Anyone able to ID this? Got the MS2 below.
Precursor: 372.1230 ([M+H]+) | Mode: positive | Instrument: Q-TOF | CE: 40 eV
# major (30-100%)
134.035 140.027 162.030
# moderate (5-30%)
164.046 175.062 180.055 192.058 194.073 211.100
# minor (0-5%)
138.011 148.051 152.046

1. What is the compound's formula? C18H18ClN5O2
2. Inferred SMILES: c1cccc(Cl)c1N1CCC(CNC(=O)c2ccc3[nH]c(=O)[nH]c3n2)C1
3. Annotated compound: N-{[1-(2-chlorophenyl)pyrrolidin-3-yl]methyl}-2-oxo-1H,2H,3H-imidazo[4,5-b]pyridine-5-carboxamide
